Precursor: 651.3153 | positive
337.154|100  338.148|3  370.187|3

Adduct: [2M+Na]+
Neutral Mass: 314.1630
Formula: C18H22N2O3
Instrument: Bruker timsTOF Pro 2
Collision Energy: 40 eV
Ccs: 260.8
